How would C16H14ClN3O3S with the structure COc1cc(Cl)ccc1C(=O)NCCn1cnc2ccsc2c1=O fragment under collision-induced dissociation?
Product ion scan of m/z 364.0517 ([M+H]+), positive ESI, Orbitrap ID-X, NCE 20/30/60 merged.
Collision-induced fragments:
Big peaks, 30-100%: 169.005	212.047
Mid-size peaks, 5-30%: 141.010	168.021
Small peaks, 0-5%: 95.049	113.015	125.986	129.010	133.052	139.005	197.024	364.052
